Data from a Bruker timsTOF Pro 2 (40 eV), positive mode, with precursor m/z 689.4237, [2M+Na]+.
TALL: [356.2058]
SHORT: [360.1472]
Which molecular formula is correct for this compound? C17H27N5O2.
